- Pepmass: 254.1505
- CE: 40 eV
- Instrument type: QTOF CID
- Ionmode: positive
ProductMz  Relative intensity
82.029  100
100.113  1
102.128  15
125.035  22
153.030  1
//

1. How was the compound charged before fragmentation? [M+H]+
2. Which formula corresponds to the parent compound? C12H19N3O3
3. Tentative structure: c1cc(=O)[nH]c(=O)n1CC(=O)N(CCC)CCC
